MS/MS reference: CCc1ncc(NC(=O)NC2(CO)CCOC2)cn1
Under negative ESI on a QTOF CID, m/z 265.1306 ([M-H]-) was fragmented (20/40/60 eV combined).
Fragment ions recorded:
BEGIN PEAKS
95.062 (0.026) "C5H7N2-"
107.050 (0.427)
122.072 (0.893) "C6H8N3-"
142.051 (1.000) "C6H8NO3-"
265.130 (0.022) "C12H17N4O3-"
END PEAKS
CCS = 164.5
